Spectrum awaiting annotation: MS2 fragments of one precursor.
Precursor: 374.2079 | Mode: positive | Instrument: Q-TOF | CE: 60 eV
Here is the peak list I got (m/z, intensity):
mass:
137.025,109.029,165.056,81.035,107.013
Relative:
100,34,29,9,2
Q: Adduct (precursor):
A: [M+H]+
Q: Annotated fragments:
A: 165.056 C9H9O3+; 109.029 C6H5O2+; 81.035 C5H5O+
Q: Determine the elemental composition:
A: C20H27N3O4
Q: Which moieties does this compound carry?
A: amide, benzene ring, morpholine, pyrazole
Q: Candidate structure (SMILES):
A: CCCOc1ccc(C(=O)N2CCOC(Cn3cccn3)C2)cc1OCC
Q: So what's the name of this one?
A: 4-(3-ethoxy-4-propoxybenzoyl)-2-[(1H-pyrazol-1-yl)methyl]morpholine
